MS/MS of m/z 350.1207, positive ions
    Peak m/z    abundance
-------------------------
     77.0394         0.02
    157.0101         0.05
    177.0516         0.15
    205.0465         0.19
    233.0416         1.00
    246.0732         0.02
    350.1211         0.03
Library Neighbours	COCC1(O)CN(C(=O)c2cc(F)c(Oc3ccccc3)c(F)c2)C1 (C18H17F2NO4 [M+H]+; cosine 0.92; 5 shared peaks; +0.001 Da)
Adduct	[M+H]+
Neutral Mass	349.1126
Formula	C18H17F2NO4
Smiles	OC1COCC1N(C)C(=O)c1cc(F)c(Oc2ccccc2)c(F)c1
Instrument	Bruker timsTOF Pro 2
Collision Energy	40 eV
Ccs	184.1
